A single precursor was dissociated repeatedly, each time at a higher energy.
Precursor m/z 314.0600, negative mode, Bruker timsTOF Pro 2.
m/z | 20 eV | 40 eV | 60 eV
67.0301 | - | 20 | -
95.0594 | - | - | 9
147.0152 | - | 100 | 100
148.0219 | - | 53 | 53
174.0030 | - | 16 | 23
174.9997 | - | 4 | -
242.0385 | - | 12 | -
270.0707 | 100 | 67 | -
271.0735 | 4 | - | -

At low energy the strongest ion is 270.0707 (C14H12N3OS-), but at high energy 147.0152 (C8H5NS-) outgrows it.
Precursor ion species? [M-H]-
Top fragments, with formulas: 270.0707 C14H12N3OS-; 242.0385 C12H8N3OS-; 174.0030 C9H4NOS-; 148.0219 C8H6NS-; 147.0152 C8H5NS-; 67.0301 C3H3N2-
So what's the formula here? C15H13N3O3S
Enter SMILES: CCn1cc(C(=O)Nc2ccc3sc(C(=O)O)cc3c2)cn1
What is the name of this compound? 5-(1-ethyl-1H-pyrazole-4-amido)-1-benzothiophene-2-carboxylic acid
